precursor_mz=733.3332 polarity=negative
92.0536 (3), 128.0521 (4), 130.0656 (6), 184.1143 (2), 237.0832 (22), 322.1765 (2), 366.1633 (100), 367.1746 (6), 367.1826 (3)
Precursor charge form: [2M-H]-. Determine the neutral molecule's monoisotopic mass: 367.1696. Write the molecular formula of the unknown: C21H22FN3O2. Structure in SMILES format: CC(C)C(NCc1cn(-c2ccccc2)nc1-c1ccc(F)cc1)C(=O)O. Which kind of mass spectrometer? Bruker timsTOF Pro 2. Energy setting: 60 eV. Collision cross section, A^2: 270.4.
